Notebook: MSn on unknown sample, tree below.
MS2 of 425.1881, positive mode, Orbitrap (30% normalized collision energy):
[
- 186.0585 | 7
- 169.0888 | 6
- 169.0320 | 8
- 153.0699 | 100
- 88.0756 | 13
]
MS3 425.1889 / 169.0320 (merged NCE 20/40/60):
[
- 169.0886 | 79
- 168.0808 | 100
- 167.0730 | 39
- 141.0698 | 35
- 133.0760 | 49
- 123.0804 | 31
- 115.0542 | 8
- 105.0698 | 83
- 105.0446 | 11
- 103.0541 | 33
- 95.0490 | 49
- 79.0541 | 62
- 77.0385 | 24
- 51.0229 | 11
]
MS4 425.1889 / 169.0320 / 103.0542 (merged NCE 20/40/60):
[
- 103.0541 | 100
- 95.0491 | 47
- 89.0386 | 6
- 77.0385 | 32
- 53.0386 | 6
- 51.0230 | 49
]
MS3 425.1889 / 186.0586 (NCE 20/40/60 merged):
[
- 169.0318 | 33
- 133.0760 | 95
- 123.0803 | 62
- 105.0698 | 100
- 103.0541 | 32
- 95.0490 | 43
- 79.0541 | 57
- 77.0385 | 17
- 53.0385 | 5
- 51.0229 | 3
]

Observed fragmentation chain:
C24H29N2O3S+, minus C16H20N2O gives C8H9O2S+, minus H2O2S gives C8H7+
C24H29N2O3S+, minus C16H17NO gives C8H12NO2S+
ADDUCT	[M+H]+
FORMULA	C24H28N2O3S
SMILES	Cc1ccc(S(=O)(=O)NCC(c2cccc3ccccc23)N2CCOCC2)cc1C
